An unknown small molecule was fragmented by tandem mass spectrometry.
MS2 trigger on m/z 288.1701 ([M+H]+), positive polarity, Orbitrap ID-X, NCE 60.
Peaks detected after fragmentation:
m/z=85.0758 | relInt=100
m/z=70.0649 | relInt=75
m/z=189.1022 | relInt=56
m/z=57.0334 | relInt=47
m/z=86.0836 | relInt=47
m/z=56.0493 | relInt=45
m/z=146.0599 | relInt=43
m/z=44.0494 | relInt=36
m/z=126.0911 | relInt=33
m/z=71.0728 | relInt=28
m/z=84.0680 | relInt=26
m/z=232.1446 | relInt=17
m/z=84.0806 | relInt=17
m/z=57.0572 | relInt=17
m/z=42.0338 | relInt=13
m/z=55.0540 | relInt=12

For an [M+H]+ ion, the uncharged species has mass 288.1701 - 1.0073 = 287.1628 Da.
Only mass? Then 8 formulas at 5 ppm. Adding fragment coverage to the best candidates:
C16H21N3O2 -1.9 ppm, 100%
C7H23FN7O2P -2.3 ppm, 95%
C9H18FN9O +3.4 ppm, 90%
Of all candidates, C16H21N3O2 explains the product ions best (-1.9 ppm, RDBE 8).
Which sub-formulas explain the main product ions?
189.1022 C11H13N2O+, loss of C5H9NO
86.0836 C4H10N2+, loss of C12H12NO2
85.0758 C4H9N2+, loss of C12H13NO2
70.0649 C4H8N+, loss of C12H14N2O2
57.0334 C3H5O+, loss of C13H17N3O
Here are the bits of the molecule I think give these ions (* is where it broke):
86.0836 *N1CCN(*)CC1
85.0758 *N1CCN(*)CC1
57.0334 *C(=O)CC
Verdict: CCC(=O)N1CCN(CCOc2ccccc2C#N)CC1 (formula C16H21N3O2).
